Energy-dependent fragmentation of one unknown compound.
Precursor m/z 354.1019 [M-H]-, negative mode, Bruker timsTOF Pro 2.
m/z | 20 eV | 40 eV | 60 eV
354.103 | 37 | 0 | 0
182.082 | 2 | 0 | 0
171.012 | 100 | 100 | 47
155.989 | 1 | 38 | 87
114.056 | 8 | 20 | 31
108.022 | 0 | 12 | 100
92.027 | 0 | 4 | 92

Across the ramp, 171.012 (C7H7O3S-) is the base peak at the low end and 108.022 (C6H4O2-) at the high end.
Fragments	171.012 C7H7O3S-, 155.989 C6H4O3S-, 114.056 C5H8NO2-, 108.022 C6H4O2-, 92.027 C6H4O-
Formula	C16H21NO6S
Smiles	CS(=O)(=O)c1ccc(OCCCC(=O)N2CCCC2C(=O)O)cc1
